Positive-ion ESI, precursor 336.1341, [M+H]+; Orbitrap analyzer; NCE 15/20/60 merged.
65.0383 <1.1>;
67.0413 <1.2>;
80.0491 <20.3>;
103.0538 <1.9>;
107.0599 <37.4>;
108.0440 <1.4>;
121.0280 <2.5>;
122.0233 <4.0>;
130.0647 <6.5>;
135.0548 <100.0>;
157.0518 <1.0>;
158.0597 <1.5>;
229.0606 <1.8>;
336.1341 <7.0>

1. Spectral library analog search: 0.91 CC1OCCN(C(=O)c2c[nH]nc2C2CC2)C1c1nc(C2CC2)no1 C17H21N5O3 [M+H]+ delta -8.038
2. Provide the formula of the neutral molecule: C19H17N3O3
3. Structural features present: urea; benzene ring; furan
4. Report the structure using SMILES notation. c1ccc(C2=NN(C(=O)Nc3ccc(C)cc3)C(c3ccco3)C2)o1
